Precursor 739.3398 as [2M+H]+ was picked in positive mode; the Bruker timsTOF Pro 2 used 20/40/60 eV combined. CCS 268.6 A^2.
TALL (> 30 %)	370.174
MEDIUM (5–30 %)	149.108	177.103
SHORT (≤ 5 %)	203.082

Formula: C18H22F3N3O2
Precursor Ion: C36H45F6N6O4+
Fragments: 370.174 C18H23F3N3O2+
Smiles: CC1C(=O)Nc2cc(C(=O)NC(C3CCCC3)C(F)(F)F)ccc2N1C
